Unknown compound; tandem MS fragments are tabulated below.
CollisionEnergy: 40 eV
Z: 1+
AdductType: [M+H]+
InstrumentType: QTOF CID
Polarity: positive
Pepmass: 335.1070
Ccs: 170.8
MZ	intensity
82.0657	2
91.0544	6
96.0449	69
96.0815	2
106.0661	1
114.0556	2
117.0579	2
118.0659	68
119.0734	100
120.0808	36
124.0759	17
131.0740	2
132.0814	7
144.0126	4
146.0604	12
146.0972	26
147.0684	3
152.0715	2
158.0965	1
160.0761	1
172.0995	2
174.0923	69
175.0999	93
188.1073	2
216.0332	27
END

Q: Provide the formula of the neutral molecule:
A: C16H18N2O4S
Q: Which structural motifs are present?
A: amide, benzene ring
Q: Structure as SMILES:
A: Cc1cc(CS(=O)(=O)C(C)C(=O)N2CCc3ccccc32)no1
